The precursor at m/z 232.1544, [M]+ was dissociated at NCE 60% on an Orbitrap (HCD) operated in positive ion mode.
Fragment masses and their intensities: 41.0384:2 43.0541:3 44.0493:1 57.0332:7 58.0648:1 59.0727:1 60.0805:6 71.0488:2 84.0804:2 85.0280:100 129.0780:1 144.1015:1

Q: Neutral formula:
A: C11H22NO4+
Q: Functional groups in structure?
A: carboxylic acid; ester; quaternary ammonium
Q: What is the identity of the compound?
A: O-Butanoylcarnitine
Q: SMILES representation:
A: CCCC(=O)OC(CC(=O)O)C[N+](C)(C)C
